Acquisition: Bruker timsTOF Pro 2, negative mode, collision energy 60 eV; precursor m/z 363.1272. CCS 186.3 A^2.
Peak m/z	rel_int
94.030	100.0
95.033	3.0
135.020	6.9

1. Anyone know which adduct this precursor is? [M-H]-
2. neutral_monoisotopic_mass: 364.1347
3. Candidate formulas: C17H18F2N4O3 (-0.6 ppm), C14H27F3O3S2 (-2.5 ppm), C9H19F3N6O6 (+7.3 ppm), C18H27Cl2FO2 (-7.5 ppm), C18H25N2O2PS (-8.1 ppm); 105 CHNOPSFCl formulas within 10 ppm
4. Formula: C17H18F2N4O3
5. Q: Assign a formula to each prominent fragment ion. 135.020 C6H3N2O2-, 94.030 C5H4NO-
6. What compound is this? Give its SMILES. O=C(Nc1cccnc1OCC(F)F)N1CCC(Oc2cccnc2)C1
